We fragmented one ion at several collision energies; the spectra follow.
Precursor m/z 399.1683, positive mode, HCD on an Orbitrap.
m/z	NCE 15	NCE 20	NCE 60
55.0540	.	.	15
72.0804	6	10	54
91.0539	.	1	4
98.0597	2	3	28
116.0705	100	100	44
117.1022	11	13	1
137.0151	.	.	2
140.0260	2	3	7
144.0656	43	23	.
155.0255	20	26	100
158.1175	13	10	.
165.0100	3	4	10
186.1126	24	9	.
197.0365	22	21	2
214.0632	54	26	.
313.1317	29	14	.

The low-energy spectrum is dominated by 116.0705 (C5H10NO2+), the high-energy spectrum by 155.0255 (C8H8ClO+).
Question: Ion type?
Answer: [M+H]+
Question: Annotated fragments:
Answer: 313.1317 C15H22ClN2O3+, 214.0632 C10H13ClNO2+, 197.0365 C10H10ClO2+, 186.1126 C9H16NO3+, 158.1175 C8H16NO2+, 155.0255 C8H8ClO+, 144.0656 C6H10NO3+, 117.1022 C5H13N2O+
Question: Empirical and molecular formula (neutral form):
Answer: C19H27ClN2O5
Question: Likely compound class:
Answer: Peptidomimetics / Hybrid peptides
Question: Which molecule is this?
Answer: (S,S)-Valifenalate
Question: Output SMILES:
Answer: COC(=O)CC(NC(=O)C(NC(=O)OC(C)C)C(C)C)c1ccc(Cl)cc1
